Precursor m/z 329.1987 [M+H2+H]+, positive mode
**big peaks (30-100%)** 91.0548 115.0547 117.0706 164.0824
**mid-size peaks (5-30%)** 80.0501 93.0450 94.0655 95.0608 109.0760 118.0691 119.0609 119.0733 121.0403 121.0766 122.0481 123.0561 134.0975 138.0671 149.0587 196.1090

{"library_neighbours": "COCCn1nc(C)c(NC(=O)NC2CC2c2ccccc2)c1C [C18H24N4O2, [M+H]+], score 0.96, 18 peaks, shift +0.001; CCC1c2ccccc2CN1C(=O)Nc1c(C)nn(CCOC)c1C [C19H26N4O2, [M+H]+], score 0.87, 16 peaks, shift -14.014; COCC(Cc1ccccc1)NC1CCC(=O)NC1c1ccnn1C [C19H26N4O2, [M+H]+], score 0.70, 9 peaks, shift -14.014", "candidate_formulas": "C17H27ClN2O2 (-1.0 ppm), C15H26N4O2S (-5.7 ppm), C16H32Cl2O2 (-6.6 ppm); 31 CHNOPSFCl formulas within 10 ppm", "formula": "C17H27ClN2O2", "fragments": "117.0706 C9H9+, 115.0547 C9H7+, 91.0548 C7H7+", "diagnostic_ions": "91.0548 = benzyl/tropylium", "groups": "amide, alcohol, tertiary amine, benzene ring, aryl chloride", "smiles": "CCN(CC(=O)NCC(C)(O)C(C)C)Cc1ccc(Cl)cc1", "instrument": "Bruker timsTOF Pro 2", "collision_energy": "60 eV", "ccs": "183.0"}
